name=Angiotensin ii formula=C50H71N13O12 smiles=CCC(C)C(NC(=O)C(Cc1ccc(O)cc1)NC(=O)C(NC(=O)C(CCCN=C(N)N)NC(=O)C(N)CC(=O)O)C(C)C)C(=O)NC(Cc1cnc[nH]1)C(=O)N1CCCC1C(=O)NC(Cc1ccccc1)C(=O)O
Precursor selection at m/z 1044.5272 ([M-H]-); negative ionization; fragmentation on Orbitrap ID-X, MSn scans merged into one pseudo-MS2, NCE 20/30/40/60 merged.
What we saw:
strong (>30%): 93.0453 96.0086 [C4H2NO2-] 113.0716 119.0497 [C8H7O-] 153.0662 155.0820 169.0975 217.1338 [C13H17N2O-] 261.1236 [C14H17N2O3-]
medium (5-30%): 98.0242 [C4H4NO2-] 147.0445 [C9H7O2-] 188.1186
